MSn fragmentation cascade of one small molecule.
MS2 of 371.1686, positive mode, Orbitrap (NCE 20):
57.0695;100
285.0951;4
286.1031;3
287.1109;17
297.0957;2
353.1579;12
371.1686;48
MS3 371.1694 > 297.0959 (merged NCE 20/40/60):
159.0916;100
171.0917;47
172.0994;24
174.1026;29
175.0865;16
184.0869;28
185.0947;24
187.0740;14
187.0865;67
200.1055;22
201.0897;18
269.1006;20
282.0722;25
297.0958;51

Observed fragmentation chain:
C17H22F3N4O2+ -(C4H10O)-> C13H12F3N4O+
ADDUCT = [M+H]+
FORMULA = C17H21F3N4O2
SMILES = CN(C)c1ccc(NC(=O)C(C)(C)C)c(Cc2nnc(C(F)(F)F)o2)c1
